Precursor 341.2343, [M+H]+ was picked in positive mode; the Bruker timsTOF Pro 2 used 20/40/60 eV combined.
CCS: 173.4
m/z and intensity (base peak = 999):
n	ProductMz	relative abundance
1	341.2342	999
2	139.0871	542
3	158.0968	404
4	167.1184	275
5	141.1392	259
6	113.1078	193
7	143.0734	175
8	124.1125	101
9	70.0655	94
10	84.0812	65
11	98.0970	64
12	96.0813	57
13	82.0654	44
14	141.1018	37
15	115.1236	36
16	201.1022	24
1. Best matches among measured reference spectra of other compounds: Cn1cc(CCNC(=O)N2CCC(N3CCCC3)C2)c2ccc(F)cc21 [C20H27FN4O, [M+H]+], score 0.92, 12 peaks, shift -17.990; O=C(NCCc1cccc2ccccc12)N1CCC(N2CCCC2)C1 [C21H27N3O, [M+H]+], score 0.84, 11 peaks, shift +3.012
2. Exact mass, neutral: 340.2263
3. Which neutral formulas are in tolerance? C20H28N4O (+2.1 ppm), C14H30F2N4O3 (-4.6 ppm), C15H28F4N4 (+5.9 ppm), C13H25FN10 (+6.6 ppm); 20 CHNOPSFCl formulas within 10 ppm
4. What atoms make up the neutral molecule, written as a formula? C20H28N4O
5. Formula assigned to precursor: C20H29N4O+
6. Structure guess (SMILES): Cc1ccc2c(CCNC(=O)N3CCC(N4CCCC4)C3)c[nH]c2c1
